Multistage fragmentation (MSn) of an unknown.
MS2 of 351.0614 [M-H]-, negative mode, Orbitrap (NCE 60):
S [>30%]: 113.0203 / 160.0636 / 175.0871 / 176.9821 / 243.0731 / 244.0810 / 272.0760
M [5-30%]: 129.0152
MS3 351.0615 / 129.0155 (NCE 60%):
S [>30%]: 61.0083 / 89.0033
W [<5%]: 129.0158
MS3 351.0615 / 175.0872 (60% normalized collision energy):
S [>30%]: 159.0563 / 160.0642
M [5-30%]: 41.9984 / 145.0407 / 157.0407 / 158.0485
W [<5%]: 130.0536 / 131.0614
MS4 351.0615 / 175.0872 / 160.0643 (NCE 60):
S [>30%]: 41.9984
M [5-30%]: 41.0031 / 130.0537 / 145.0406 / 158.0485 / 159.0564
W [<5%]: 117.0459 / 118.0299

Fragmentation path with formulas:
C16H13F2N2O3S-, minus C6H2F2O2S gives C10H11N2O-, minus CH3 gives C9H8N2O-
Molecular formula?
C16H14F2N2O3S
Canonical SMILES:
CN1C(=O)CCc2cc(NS(=O)(=O)c3cc(F)cc(F)c3)ccc21
